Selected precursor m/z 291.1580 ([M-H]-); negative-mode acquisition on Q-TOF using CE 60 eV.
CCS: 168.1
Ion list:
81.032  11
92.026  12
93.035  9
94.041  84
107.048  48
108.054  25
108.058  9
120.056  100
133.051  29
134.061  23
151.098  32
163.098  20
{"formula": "C13H20N6O2", "name": "4-{2-[4-(4H-1,2,4-triazol-3-yl)piperidin-1-yl]acetyl}piperazin-2-one", "smiles": "O=C1CN(C(=O)CN2CCC(c3nnc[nH]3)CC2)CCN1"}
